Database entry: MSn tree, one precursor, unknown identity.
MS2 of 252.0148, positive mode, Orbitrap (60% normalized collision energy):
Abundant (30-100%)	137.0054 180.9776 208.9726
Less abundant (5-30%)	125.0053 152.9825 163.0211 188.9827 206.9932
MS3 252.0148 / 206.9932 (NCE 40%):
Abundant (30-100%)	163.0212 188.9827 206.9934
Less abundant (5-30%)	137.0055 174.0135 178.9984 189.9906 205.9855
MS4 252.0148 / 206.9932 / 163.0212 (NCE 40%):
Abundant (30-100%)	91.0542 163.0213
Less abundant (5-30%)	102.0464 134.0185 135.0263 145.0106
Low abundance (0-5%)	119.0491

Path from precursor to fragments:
C11H10NO2S2+, minus CH3NO gives C10H7OS2+, minus CS gives C9H7OS+
Precursor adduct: [M+H]+. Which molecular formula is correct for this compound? C11H9NO2S2. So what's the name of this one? kb NB 142-70. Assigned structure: O=C1NCCSc2c1sc1ccc(O)cc21.
